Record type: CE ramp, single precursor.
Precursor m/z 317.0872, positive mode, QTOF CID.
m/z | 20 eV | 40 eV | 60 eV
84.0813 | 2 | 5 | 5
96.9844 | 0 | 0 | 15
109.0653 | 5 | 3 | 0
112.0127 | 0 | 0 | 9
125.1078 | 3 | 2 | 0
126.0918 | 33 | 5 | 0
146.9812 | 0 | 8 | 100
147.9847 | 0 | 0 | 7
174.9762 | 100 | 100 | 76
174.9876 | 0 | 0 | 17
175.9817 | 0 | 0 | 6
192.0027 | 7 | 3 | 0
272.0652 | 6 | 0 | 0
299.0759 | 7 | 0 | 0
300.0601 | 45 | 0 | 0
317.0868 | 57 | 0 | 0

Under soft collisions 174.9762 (C7H2ClF2O+) leads; under hard collisions 146.9812 (C6H2ClF2+) leads.
ADDUCT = [M+H]+
FRAGMENTS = 300.0601 C14H13ClF2NO2+; 174.9762 C7H2ClF2O+; 146.9812 C6H2ClF2+; 126.0918 C7H12NO+
FORMULA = C14H15ClF2N2O2
SMILES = CC1(C)NC(=O)CCC1NC(=O)c1cc(F)c(Cl)cc1F
